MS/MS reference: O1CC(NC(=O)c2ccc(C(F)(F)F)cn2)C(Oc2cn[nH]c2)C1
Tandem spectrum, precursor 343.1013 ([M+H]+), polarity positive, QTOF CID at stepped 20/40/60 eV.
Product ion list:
abundant: 135.055 [C7H7N2O+], 146.021 [C6H3F3N+], 343.101 [C14H14F3N4O3+]
less abundant: 80.050 [C5H6N+], 97.040 [C4H5N2O+], 107.061 [C6H7N2+], 123.055 [C6H7N2O+], 126.015 [C6H2F2N+], 153.066 [C7H9N2O2+], 164.032, 173.032 [C7H4F3N2+], 174.017 [C7H3F3NO+], 191.043 [C7H6F3N2O+], 241.058 [C11H8F3N2O+], 281.065 [C12H8F3N4O+], 325.091 [C14H12F3N4O2+]
